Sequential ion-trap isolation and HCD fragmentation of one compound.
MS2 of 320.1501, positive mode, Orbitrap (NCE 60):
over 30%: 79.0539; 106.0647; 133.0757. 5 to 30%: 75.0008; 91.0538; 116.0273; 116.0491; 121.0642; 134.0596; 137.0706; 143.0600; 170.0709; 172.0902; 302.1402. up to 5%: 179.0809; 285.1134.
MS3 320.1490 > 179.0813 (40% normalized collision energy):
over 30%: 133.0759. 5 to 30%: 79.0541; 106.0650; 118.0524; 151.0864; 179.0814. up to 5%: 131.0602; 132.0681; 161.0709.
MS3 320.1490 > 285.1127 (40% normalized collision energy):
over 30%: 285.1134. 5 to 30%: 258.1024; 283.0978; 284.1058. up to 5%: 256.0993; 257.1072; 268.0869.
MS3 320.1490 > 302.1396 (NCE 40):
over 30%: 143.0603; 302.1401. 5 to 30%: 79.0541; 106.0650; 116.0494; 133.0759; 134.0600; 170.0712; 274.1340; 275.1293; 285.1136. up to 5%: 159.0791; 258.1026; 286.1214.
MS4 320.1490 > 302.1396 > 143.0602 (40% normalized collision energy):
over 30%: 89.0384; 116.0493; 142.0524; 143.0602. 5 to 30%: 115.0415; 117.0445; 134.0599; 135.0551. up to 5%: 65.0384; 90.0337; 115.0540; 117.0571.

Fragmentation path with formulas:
C18H18N5O+ -(H5NO)-> C18H13N4+
C18H18N5O+ -(H2O)-> C18H16N5+ -(C9H9N3)-> C9H7N2+
Name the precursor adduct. [M+H]+. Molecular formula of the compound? C18H17N5O. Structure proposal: O=C(Nc1cccc(-c2ccn[nH]2)c1)c1ncnc2c1CCCC2.
